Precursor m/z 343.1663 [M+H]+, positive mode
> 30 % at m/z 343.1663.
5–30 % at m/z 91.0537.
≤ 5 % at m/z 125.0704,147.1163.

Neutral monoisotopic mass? 342.1593. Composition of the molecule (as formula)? C20H18N6. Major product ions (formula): 91.0537 C7H7+. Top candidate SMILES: c1ccc(Cn2nnc3c(N4CCCc5ccccc54)ncnc32)cc1. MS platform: Orbitrap ID-X. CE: 20% (normalized).
